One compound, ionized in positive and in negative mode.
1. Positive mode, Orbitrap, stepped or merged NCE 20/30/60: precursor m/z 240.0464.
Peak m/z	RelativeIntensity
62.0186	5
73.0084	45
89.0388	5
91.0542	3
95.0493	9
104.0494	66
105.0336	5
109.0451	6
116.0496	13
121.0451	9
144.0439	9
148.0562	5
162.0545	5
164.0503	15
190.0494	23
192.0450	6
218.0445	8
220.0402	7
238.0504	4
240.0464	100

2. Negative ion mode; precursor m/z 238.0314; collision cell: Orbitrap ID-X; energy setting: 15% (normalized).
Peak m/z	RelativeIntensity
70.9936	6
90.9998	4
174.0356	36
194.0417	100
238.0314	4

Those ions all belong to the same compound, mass 239.0391 from 240.0464 as [M+H]+; 239.0387 from 238.0314 as [M-H]-.
FORMULA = C11H7F2NO3
FRAGMENTS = from the [M-H]- precursor, 194.0417 C10H6F2NO-, 174.0356 C10H5FNO-
SMILES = O=C(O)c1oc(-c2ccccc2)nc1C(F)F
